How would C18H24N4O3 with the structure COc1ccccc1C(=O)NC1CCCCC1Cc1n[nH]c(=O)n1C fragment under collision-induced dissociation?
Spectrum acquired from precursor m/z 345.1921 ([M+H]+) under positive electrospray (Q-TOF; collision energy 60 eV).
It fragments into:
mz=77.0391 rel=44 annotation=C6H5+ / mz=79.0550 rel=4 annotation=C6H7+ / mz=81.0707 rel=2 annotation=C6H9+ / mz=92.0262 rel=18 annotation=C4H2N3+ / mz=105.0345 rel=4 annotation=C7H5O+ / mz=112.0517 rel=2 annotation=C4H6N3O+ / mz=120.0216 rel=5 / mz=135.0450 rel=100 annotation=C8H7O2+
